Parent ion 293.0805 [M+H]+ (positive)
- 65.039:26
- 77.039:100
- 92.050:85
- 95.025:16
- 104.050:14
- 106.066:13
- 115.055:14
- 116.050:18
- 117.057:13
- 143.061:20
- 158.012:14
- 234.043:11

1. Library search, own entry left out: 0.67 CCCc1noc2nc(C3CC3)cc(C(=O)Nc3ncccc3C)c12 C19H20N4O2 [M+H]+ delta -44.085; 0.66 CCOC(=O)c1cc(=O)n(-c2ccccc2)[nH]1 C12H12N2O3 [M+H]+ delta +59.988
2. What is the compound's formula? C13H13ClN4O2
3. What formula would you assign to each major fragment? 143.061 C9H7N2+, 95.025 C4H3N2O+, 77.039 C6H5+
4. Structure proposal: CNC(=O)CNc1cnn(-c2ccccc2)c(=O)c1Cl
5. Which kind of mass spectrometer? Bruker timsTOF Pro 2
6. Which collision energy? 60 eV
7. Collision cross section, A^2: 164.6
